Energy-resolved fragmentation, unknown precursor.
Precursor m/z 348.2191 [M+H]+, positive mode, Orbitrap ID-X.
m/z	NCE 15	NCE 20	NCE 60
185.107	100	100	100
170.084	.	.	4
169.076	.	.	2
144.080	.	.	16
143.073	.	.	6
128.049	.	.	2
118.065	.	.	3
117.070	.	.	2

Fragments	185.107 C12H13N2+
Formula	C21H25N5
Name	1-[(3,5-DIMETHYL-1-PHENYL-1H-PYRAZOL-4-YL)METHYL]-4-(PYRIDIN-2-YL)PIPERAZINE
Smiles	Cc1nn(-c2ccccc2)c(C)c1CN1CCN(c2ccccn2)CC1
